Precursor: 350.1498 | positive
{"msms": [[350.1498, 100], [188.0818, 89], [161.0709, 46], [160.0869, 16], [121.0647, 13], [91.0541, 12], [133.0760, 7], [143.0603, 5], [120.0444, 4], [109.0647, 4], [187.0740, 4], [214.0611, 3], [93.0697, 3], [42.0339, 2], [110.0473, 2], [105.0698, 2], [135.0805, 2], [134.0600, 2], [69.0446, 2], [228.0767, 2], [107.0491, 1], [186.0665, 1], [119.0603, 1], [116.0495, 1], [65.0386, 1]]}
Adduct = [M+H]+
Formula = C20H19N3O3
Fragments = 188.0818 C10H10N3O+, 160.0869 C9H10N3+, 121.0647 C8H9O+
Diagnostic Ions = 91.0541 = benzyl/tropylium
Smiles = COc1ccccc1CCC(=O)Nc1cnc(-c2cccc(O)c2)nc1
Instrument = Orbitrap ID-X, MSn scans merged into one pseudo-MS2
Collision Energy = NCE 15/20/40/60 merged
